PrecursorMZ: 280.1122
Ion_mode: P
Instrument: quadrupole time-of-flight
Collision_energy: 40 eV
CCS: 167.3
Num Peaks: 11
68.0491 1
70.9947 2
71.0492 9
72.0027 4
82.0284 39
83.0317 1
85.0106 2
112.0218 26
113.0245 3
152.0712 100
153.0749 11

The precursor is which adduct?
[M+H]+
Monoisotopic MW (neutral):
279.1041
Give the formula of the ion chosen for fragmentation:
C13H18N3O2S+
Which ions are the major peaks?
152.0712 C8H10NO2+; 112.0218 C5H6NS+; 82.0284 C4H4NO+
Give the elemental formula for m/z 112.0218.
C5H6NS+
Neutral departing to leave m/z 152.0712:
C5H8N2S
Formula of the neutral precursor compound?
C13H17N3O2S
Number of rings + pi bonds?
7
Does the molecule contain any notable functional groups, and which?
amide, thiazole
Give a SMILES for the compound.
Cc1csc(CNC(=O)c2c(C)noc2C(C)C)n1
